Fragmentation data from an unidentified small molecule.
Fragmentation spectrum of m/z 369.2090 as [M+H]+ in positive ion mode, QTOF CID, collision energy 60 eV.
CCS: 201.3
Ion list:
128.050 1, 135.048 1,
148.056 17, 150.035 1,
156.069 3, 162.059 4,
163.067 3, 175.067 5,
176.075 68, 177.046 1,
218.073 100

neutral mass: 368.2012
precursor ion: C21H26FN4O+
fragments: 218.073 C11H9FN3O+, 176.075 C10H9FN2+, 175.067 C10H8FN2+, 162.059 C9H7FN2+
formula: C21H25FN4O
rdbe: 11
groups: urea, benzene ring, piperidine, imidazole, aryl fluoride
name: N-{[3-fluoro-4-(1H-imidazol-1-yl)phenyl]methyl}-2-azaspiro[5.5]undec-8-ene-2-carboxamide
smiles: C1CC=CCC12CCCN(C(=O)NCc1ccc(-n3ccnc3)c(F)c1)C2
